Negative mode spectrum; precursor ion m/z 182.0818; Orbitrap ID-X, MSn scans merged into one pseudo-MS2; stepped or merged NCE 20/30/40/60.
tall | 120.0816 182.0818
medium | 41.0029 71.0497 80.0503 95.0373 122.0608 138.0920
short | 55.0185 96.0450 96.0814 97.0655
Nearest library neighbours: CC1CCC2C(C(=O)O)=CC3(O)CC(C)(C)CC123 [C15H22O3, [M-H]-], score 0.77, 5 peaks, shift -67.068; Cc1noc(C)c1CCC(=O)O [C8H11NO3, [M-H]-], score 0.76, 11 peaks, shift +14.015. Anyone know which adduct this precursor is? [M-H]-. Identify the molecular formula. C9H13NO3. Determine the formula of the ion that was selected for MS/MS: C9H12NO3-. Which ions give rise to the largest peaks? 138.0920 C8H12NO-; 122.0608 C7H8NO-; 120.0816 C8H10N-; 96.0814 C6H10N-; 95.0373 C5H5NO-; 80.0503 C5H6N-; 71.0497 C4H7O-; 41.0029 C2HO-. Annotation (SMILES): Cc1noc(C)c1C(C)CC(=O)O.
